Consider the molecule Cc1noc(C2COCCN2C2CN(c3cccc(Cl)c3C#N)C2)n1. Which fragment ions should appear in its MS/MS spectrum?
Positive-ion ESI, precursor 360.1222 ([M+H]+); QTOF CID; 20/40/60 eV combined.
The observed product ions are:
319.0959|100 "C15H16ClN4O2+"; 165.0223|42 "C8H6ClN2+"; 163.0070|24 "C8H4ClN2+"; 167.0826|23; 360.1233|20 "C17H19ClN5O2+"; 276.0904|20 "C14H15ClN3O+"; 111.0687|19; 191.0381|12 "C10H8ClN2+"; 155.0625|10; 86.0606|6 "C4H8NO+"; 156.0688|5 "C10H8N2+"
